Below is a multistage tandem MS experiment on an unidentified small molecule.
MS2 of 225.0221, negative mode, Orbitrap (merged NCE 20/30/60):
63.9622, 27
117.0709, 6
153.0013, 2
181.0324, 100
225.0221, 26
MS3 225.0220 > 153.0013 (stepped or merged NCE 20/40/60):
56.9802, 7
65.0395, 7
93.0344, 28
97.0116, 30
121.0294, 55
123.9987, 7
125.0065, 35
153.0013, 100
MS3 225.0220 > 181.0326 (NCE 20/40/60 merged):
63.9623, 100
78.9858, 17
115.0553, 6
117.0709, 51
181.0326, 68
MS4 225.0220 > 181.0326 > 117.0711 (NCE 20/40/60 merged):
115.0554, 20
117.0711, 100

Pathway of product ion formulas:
C10H9O4S- -(C3H4O2)-> C7H5O2S-
C10H9O4S- -(CO2)-> C9H9O2S- -(O2S)-> C9H9-
The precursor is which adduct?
[M-H]-
Give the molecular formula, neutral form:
C10H10O4S
2D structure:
c12ccc(C(=O)O)cc1CCCS2(=O)=O
